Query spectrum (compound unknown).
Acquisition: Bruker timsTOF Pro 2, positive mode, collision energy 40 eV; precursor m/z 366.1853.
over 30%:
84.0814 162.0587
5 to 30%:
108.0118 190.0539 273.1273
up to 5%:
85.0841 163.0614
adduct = [M+H]+
formula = C18H27N3O3S
smiles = CS(=O)(=O)N1CCC(C(=O)N2CCCC(Nc3ccccc3)C2)CC1
